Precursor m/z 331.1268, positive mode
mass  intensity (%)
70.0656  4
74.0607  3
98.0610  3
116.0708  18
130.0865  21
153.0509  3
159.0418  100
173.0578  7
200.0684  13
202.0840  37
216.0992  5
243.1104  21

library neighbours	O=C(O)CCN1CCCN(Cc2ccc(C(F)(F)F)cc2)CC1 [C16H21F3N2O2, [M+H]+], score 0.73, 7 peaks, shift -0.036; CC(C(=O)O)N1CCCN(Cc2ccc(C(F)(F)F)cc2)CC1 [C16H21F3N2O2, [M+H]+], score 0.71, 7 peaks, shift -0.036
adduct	[M+H]+
formula	C15H17F3N2O3
fragments	202.0840 C10H11F3N+; 159.0418 C8H6F3+; 130.0865 C6H12NO2+
smiles	O=C(O)CCN1CCN(Cc2ccc(C(F)(F)F)cc2)C(=O)C1
instrument	Bruker timsTOF Pro 2
collision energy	40 eV
ccs	179.7
